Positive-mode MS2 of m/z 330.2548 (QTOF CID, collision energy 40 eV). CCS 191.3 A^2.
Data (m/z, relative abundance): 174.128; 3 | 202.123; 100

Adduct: [M+H]+
Formula: C20H31N3O
Smiles: CCCN(C(=O)c1ccc(N2CCCCCC2)cc1)C1CCNC1
